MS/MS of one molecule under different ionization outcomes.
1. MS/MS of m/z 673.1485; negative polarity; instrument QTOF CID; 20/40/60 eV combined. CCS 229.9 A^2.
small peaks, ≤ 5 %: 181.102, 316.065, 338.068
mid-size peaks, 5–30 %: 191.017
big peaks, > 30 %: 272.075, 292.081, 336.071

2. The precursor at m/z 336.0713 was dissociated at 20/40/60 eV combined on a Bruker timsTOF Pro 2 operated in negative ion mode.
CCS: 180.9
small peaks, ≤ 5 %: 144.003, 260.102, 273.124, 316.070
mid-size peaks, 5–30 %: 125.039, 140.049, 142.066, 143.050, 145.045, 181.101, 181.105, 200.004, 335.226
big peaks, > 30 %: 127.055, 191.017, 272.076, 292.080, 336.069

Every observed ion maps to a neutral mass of 337.0779 from 673.1485 as [2M-H]-; 337.0786 from 336.0713 as [M-H]-.
{"formula": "C16H16FNO4S", "fragments": "from the [M-H]- precursor, 292.080 C15H15FNO2S-; 191.017 C10H7O2S-; 145.045 C10H6F-; 127.055 C10H7-; 125.039 C10H5-", "smiles": "C1CCN(S(=O)(=O)c2ccc3ccccc3c2F)CC1C(=O)O"}
